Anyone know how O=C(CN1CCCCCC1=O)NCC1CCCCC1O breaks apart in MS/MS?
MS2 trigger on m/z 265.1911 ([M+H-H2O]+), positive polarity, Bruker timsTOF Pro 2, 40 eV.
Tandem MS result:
(95.087 2) | (98.097 98) | (126.092 100) | (154.087 14)
Collision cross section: 163.1
